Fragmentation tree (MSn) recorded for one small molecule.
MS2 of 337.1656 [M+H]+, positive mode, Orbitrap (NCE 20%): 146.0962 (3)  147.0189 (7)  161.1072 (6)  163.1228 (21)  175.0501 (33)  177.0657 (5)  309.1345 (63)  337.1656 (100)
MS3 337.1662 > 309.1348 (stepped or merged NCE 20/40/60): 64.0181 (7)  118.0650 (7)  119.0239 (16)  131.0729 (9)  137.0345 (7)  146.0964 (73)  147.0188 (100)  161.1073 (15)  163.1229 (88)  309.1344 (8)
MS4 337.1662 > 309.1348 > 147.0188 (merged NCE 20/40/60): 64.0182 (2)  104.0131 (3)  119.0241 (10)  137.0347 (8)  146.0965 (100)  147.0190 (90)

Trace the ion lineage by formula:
C19H21N4O2+ -(C2H4)-> C17H17N4O2+ -(C10H14N2)-> C7H3N2O2+
1. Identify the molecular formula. C19H20N4O2
2. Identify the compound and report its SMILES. n1oc2ncc(C(=O)N3CCC(c4ccccn4)CC3)cc2c1CC
